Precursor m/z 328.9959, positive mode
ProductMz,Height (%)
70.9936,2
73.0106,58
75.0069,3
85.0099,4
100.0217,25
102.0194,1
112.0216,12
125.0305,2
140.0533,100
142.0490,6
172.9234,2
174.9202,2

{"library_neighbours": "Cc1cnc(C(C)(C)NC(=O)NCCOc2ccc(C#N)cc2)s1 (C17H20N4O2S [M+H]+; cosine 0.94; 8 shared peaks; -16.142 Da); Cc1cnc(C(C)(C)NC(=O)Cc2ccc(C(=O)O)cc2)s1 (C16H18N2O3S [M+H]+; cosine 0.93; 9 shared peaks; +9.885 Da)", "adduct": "[M+H]+", "formula": "C12H13BrN2O2S", "fragments": "140.0533 C7H10NS+, 100.0217 C4H6NS+", "smiles": "CC(C)(NC(=O)c1ccc(Br)o1)c1ncc(C)s1", "instrument": "Bruker timsTOF Pro 2", "collision_energy": "60 eV", "ccs": "164.7"}
